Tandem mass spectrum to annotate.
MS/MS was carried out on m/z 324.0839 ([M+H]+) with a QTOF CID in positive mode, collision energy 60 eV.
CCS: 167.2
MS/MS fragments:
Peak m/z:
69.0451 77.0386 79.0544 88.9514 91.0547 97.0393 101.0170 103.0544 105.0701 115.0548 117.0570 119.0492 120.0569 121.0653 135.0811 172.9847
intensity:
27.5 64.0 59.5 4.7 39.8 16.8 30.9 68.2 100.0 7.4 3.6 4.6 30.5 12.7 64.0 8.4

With [M+H]+ as the ion type, we get M = 324.0839 - 1.0073 = 323.0766.
Only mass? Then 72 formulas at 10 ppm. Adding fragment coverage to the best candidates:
C14H17N3O2S2 +1.3 ppm, 95%
C9H12F3N7OS -3.1 ppm, 94%
C11H15F2N3O4S +4.6 ppm, 94%
Equal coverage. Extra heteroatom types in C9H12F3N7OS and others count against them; C14H17N3O2S2 stands (+1.3 ppm, RDBE 8).
MS2 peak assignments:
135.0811 C9H11O+, loss of C5H7N3OS2
105.0701 C8H9+, loss of C6H9N3O2S2
103.0544 C8H7+, loss of C6H11N3O2S2
79.0544 C6H7+, loss of C8H11N3O2S2
77.0386 C6H5+, loss of C8H13N3O2S2; phenyl
Candidate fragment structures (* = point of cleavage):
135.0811 *CCc1ccc(OC)cc1
105.0701 *CCc1ccc(*)cc1
103.0544 *CCc1ccc(*)cc1
79.0544 *c1ccc(*)cc1
Candidate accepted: COc1ccc(CCNC(=O)CSc2nnc(C)s2)cc1, C14H17N3O2S2.
